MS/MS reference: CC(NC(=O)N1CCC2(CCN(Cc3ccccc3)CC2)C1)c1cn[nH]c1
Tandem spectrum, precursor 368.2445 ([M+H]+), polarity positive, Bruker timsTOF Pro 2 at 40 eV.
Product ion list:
- > 30 %: 91.0547 [C7H7+]
- 5–30 %: 95.0608 [C5H7N2+],167.1186 [C9H15N2O+],185.1079,231.1864 [C15H23N2+],257.1656 [C16H21N2O+],274.1922 [C16H24N3O+]
- ≤ 5 %: 122.0968 [C8H12N+],139.1232 [C8H15N2+],165.1031 [C9H13N2O+],184.1451 [C9H18N3O+],368.2441 [C21H30N5O+]
CCS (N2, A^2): 196.7
